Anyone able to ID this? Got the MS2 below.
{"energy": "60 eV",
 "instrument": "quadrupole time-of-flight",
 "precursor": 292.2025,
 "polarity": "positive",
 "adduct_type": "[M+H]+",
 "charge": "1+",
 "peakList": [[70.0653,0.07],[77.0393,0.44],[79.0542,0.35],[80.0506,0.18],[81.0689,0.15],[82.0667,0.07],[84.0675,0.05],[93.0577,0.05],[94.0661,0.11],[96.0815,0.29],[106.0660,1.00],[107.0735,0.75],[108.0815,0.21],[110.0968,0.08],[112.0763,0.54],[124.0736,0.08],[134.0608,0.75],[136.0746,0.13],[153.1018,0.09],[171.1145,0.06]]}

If [M+H]+ is correct, the neutral compound is 292.2025 - 1.0073 = 291.1952 Da.
Got 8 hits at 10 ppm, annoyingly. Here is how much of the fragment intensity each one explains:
C9H25N9S -0.5 ppm, 57%
C16H25N3O2 +1.9 ppm, 96%
C9H22FN9O +7.2 ppm, 59%
Under C16H25N3O2, m/z 171.1145 reads as C8H15N2O2+; under C9H22FN9O it has no valid formula.
In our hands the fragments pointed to C16H25N3O2: +1.9 ppm, RDBE 6.
Here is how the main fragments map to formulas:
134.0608 C8H8NO+, loss of C8H18N2O
112.0763 C6H10NO+, loss of C10H16N2O
107.0735 C7H9N+, loss of C9H17N2O2
106.0660 C7H8N+, loss of C9H18N2O2
96.0815 C6H10N+, loss of C10H16N2O2
79.0542 C6H7+, loss of C10H19N3O2
77.0393 C6H5+, loss of C10H21N3O2
Verdict: 1-[4-(2-hydroxybutyl)piperazin-1-yl]-2-(6-methylpyridin-3-yl)ethan-1-one, formula C16H25N3O2, SMILES CCC(O)CN1CCN(C(=O)Cc2ccc(C)nc2)CC1.
